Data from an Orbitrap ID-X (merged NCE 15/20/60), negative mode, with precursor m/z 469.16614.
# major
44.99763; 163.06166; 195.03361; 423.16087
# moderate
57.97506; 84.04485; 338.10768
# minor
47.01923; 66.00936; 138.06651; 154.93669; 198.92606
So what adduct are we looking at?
[M+HCOO]-
Anyone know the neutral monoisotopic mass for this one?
424.1681
Candidate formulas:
C21H24N6O2S (-0.5 ppm), C17H27ClF2N4O4 (-2.2 ppm), C14H30F2N2O8S (-2.7 ppm), C16H19F3N10O (-3.8 ppm), C14H28ClF3N4O5 (-4.9 ppm); 89 CHNOPSFCl formulas within 5 ppm
Give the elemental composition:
C21H24N6O2S
Can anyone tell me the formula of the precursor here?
C22H25N6O4S-
Can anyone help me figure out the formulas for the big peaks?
423.16087 C21H23N6O2S-, 338.10768 C17H16N5OS-, 84.04485 C4H6NO-
Structure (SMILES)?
O=C(NCCc1c[nH]c2ccccc12)C1CCCN1c1nnc(N2CCCC2=O)s1
